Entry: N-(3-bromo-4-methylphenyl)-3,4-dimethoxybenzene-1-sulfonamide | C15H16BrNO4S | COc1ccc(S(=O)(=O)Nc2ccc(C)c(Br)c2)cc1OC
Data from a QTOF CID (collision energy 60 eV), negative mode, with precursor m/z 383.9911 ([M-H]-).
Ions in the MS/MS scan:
• 78.9193;1.00 [Br-]
• 95.0149;0.32
• 182.0587;0.03
• 261.9863;0.15
• 289.9834;0.22
CCS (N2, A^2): 179.8
